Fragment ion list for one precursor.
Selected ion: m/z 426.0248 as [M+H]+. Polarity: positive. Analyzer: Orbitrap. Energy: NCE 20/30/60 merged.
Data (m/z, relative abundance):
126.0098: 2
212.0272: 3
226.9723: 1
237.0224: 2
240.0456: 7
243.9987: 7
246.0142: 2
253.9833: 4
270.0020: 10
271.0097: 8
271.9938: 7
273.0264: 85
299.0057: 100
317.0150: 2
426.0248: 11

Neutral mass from [M+H]+: 426.0248 - 1.0073 = 425.0175 Da.
144 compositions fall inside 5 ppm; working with C19H12ClN5OS2 (+0.8 ppm; RDBE 16).
Product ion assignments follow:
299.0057 C13H7N4OS2+, loss of C6H6ClN
273.0264 C12H9N4S2+, loss of C7H4ClNO
Pretty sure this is N#Cc1c(N)nc2sc(C(=O)Nc3ccc(Cl)cc3)c(N)c2c1-c1cccs1 - formula checks out as C19H12ClN5OS2.
